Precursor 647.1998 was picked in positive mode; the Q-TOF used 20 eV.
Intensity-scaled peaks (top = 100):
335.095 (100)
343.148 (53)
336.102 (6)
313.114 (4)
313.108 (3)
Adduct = [2M+Na]+
Formula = C16H16N4OS
